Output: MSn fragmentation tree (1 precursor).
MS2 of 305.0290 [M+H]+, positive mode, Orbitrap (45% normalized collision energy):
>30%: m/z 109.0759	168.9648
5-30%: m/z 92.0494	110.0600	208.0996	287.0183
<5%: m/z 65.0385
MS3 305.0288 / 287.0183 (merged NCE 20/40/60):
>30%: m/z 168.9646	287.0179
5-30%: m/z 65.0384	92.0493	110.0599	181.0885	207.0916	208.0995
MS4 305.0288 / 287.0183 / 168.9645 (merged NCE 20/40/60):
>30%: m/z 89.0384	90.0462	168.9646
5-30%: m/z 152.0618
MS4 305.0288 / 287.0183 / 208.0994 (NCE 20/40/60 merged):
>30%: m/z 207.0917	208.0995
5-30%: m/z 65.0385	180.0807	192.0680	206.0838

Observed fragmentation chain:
C14H14BrN2O+, minus H2O gives C14H12BrN2+, minus C7H6N2 gives C7H6Br+
C14H14BrN2O+, minus H2O gives C14H12BrN2+, minus Br gives C14H12N2+
Q: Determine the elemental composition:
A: C14H13BrN2O
Q: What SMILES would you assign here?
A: Cc1cccc(NC(=O)Cc2ccc(Br)cc2)n1
